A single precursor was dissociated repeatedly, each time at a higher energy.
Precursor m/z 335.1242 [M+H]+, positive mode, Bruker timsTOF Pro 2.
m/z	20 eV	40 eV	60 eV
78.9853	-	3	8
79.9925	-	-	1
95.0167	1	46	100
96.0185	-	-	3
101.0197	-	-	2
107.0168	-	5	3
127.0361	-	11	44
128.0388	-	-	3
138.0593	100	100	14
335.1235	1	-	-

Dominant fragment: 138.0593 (C4H12NO2S+) at low energy, 95.0167 (C2H7O2S+) at high energy.
FORMULA: C14H20F2N2O3S
SMILES: c1cc(C(C)CNC(=O)N(C)CCS(C)(=O)=O)cc(F)c1F
NAME: 1-[2-(3,4-difluorophenyl)propyl]-3-(2-methanesulfonylethyl)-3-methylurea
